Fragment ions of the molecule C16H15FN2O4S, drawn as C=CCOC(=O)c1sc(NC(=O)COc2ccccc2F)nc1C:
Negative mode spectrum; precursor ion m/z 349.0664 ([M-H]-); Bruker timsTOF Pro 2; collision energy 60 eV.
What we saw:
(91.0197 9)
(111.0255 100)
(117.0461 7)
(135.0370 9)
(145.0415 4)
CCS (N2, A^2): 185.6
